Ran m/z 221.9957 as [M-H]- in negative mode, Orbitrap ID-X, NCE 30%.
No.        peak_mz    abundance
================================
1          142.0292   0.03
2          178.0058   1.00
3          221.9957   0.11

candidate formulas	C8H2FN3O4 (+0.2 ppm), C6H4F3N3OS (+1.2 ppm), C8H8ClF2NS (-1.9 ppm), C10H6ClNO3 (-2.9 ppm), C5H3F2N3O5 (-4.9 ppm); 7 CHNOPSFCl formulas within 5 ppm
formula	C10H6ClNO3
fragments	178.0058 C9H5ClNO-
groups	carboxylic acid; benzene ring; pyridine; aryl chloride
smiles	O=C(O)c1c[nH]c2ccc(Cl)cc2c1=O
